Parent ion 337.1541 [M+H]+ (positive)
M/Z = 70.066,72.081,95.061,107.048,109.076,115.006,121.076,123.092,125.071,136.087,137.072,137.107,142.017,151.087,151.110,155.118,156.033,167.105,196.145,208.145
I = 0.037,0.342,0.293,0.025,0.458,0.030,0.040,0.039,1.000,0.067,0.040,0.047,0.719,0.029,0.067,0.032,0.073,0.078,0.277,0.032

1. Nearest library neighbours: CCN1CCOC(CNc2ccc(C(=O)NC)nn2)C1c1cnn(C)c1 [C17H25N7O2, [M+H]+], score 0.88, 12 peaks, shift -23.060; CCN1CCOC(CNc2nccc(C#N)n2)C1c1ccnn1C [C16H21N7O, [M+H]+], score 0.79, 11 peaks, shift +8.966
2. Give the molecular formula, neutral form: C15H21ClN6O
3. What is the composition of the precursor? C15H22ClN6O+
4. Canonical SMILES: CCN1CCOC(CNc2ncc(Cl)cn2)C1c1cnn(C)c1
5. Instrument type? Bruker timsTOF Pro 2
6. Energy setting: 40 eV
7. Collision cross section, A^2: 180.3
